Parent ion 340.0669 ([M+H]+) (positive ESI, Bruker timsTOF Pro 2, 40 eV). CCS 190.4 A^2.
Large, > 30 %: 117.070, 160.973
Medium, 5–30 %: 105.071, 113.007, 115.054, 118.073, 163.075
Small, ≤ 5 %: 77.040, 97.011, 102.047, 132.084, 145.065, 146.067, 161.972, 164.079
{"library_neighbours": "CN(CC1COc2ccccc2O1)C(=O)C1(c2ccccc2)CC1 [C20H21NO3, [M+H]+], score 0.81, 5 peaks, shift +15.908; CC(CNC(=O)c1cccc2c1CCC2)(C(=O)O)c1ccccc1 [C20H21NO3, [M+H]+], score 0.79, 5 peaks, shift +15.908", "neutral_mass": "339.0599", "candidate_formulas": "C10H10ClN9O3 (+0.3 ppm), C15H17NO4S2 (-0.8 ppm), C7H10F5N5O5 (-1.7 ppm), C15H9N5O5 (-2.2 ppm), C11H5F4N9 (-2.3 ppm); 97 CHNOPSFCl formulas within 10 ppm", "formula": "C15H17NO4S2", "fragments": "160.973 C5H5O2S2+; 117.070 C9H9+; 105.071 C8H9+", "smiles": "Cc1ccc(S(=O)(=O)NCCc2ccc(CC(=O)O)cc2)s1"}
